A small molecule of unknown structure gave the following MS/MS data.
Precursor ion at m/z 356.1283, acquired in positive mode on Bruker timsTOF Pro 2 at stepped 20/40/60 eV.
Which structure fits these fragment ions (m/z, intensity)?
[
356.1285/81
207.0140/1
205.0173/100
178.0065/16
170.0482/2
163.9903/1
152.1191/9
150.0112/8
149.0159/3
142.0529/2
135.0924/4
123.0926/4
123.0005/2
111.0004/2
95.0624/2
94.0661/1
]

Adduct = [M+H]+
Formula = C18H18ClN5O
Smiles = Cn1cc(C2CCN(C(=O)c3c[nH]nc3-c3ccccc3Cl)C2)cn1
Name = 4-{1-[3-(2-chlorophenyl)-1H-pyrazole-4-carbonyl]pyrrolidin-3-yl}-1-methyl-1H-pyrazole
